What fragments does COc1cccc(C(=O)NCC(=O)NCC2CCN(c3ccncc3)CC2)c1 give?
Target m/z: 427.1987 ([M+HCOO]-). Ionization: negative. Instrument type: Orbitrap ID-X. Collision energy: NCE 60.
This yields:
44.9977|100 / 41.9981|99 / 207.0767|74 / 93.0453|56 / 190.0503|54 / 146.0605|52 / 99.0195|51 / 164.0710|49
